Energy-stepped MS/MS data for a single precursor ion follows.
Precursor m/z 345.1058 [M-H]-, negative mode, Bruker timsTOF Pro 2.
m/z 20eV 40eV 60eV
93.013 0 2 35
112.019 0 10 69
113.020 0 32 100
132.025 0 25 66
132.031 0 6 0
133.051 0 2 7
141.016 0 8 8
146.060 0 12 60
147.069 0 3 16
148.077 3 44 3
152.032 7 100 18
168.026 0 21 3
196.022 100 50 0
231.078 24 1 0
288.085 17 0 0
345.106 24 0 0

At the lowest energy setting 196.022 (C9H4F2NO2-) is the base peak; at the highest, 113.020 (C6H3F2-) is.
fragments	288.085 C16H12F2NO2-; 231.078 C12H11N2O3-; 196.022 C9H4F2NO2-; 168.026 C8H4F2NO-; 152.032 C8H4F2N-; 148.077 C9H10NO-; 147.069 C9H9NO-; 146.060 C9H8NO-
formula	C18H16F2N2O3
name	2-[(3,4-difluorophenyl)formamido]-N-(2,3-dihydro-1-benzofuran-5-yl)-N-methylacetamide
smiles	CN(C(=O)CNC(=O)c1ccc(F)c(F)c1)c1ccc2c(c1)CCO2
